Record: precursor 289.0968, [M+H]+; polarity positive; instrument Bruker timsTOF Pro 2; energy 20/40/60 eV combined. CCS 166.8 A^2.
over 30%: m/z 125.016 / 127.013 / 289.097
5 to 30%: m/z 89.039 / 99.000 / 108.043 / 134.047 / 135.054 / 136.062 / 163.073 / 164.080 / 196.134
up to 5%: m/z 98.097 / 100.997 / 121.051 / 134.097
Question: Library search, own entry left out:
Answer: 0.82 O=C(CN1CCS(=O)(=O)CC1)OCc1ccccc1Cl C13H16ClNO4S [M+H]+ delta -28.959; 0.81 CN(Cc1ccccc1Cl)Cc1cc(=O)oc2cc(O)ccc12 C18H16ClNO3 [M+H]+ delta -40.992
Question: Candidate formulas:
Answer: C10H13F5N2O2 (-0.7 ppm), C10H16N4O4S (+1.0 ppm), C13H13ClN6 (+1.7 ppm), C10H19ClF2N2OS (+7.1 ppm); 47 CHNOPSFCl formulas within 10 ppm
Question: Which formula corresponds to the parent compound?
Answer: C13H13ClN6
Question: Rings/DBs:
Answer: 10
Question: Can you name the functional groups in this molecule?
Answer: benzene ring, imidazole, pyrimidine, aryl chloride
Question: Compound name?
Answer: N6-[(4-chlorophenyl)methyl]-N6-methyl-7H-purine-2,6-diamine
Question: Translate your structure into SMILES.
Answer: CN(Cc1ccc(Cl)cc1)c1nc(N)nc2nc[nH]c12
